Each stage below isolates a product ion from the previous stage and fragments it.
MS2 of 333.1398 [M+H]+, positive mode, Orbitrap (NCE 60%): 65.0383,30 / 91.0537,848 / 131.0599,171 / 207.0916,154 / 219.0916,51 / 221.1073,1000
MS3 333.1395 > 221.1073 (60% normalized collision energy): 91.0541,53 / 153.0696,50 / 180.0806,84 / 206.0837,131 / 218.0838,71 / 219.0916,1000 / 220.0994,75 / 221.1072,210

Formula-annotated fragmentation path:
C21H18FN2O+ -(C6H5FO)-> C15H13N2+
- Deduce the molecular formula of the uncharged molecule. C21H17FN2O
- Best-matching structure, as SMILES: Fc1ccc(OCc2nc3ccccc3n2Cc2ccccc2)cc1
